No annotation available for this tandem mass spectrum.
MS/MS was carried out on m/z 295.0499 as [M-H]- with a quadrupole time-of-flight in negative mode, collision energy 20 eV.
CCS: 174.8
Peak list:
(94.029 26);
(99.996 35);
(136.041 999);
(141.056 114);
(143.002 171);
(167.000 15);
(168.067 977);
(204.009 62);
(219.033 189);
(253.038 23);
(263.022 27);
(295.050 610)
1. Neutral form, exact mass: 296.0564
2. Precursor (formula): C13H12ClN2O4-
3. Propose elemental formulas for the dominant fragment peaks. 219.033 C11H8ClN2O-; 168.067 C8H10NO3-; 136.041 C7H6NO2-
4. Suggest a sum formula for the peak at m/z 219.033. C11H8ClN2O-
5. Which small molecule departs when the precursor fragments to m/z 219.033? C2H4O3
6. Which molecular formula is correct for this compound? C13H13ClN2O4
7. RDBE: 8
8. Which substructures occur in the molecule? ester, amide, methoxy, furan, aryl chloride
9. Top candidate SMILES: COC(=O)c1cc(CNC(=O)c2cc(Cl)c[nH]2)oc1C
